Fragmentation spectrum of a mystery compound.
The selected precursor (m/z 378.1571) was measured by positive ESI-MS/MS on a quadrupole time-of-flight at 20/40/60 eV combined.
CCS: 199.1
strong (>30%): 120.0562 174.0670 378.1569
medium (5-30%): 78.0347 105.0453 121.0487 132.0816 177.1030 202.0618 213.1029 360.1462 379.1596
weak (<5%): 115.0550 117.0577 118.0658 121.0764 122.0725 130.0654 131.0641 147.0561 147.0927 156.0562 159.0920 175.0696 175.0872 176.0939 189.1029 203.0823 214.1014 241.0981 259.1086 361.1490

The [M+H]+ assignment implies a neutral mass of 378.1571 - 1.0073 = 377.1498 Da.
Mass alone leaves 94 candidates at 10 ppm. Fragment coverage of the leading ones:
C15H22F3N5OS +0.3 ppm, 90%
C17H20FN5O4 -0.3 ppm, 94%
C18H24N3O4P -1.6 ppm, 95%
C19H24ClN3O3 -2.1 ppm, 94%
C20H19N5O3 +2.7 ppm, 94%
Equal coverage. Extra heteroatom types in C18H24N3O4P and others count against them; C20H19N5O3 stands (+2.7 ppm, RDBE 14).
Top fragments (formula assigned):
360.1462 C20H18N5O2+, loss of water (H2O)
213.1029 C13H13N2O+, loss of C7H7N3O2
202.0618 C10H8N3O2+, loss of C10H12N2O
177.1030 C10H13N2O+, loss of C10H7N3O2
174.0670 C9H8N3O+, loss of C11H12N2O2
132.0816 C9H10N+, loss of C11H10N4O3
120.0562 C6H6N3+, loss of C14H14N2O3
105.0453 C6H5N2+, loss of C14H15N3O3
78.0347 C5H4N+, loss of C15H16N4O3
Matched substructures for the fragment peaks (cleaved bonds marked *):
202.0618 *C(=O)CCc1nc(-c2ccccn2)no1
177.1030 *Nc1ccc2c(c1)CCCC(=O)N2
174.0670 *CCc1nc(-c2ccccn2)no1
78.0347 *c1ccccn1
Candidate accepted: N(C(=O)CCc1nc(-c2ccccn2)no1)c1ccc2c(c1)CCCC(=O)N2, C20H19N5O3.
